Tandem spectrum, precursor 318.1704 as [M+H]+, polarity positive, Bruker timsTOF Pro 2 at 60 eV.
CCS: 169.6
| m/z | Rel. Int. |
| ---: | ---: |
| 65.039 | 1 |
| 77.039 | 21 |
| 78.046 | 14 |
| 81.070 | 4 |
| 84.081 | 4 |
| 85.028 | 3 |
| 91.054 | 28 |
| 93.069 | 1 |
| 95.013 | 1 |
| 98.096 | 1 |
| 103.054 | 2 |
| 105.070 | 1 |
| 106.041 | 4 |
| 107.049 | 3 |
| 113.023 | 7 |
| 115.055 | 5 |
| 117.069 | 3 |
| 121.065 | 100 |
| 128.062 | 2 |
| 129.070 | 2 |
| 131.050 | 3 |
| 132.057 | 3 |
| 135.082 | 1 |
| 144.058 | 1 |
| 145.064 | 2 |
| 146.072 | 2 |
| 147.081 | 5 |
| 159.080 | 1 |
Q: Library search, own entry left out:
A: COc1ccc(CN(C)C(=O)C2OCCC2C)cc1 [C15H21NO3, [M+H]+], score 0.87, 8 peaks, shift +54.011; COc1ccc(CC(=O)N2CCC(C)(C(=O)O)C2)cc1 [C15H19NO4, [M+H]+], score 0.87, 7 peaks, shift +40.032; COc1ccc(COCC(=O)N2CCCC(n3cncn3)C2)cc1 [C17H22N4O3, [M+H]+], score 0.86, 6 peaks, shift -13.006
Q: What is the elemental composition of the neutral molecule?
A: C18H23NO4
Q: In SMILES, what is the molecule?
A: COc1ccc(CC2CCCCN2C(=O)C2CC2C(=O)O)cc1
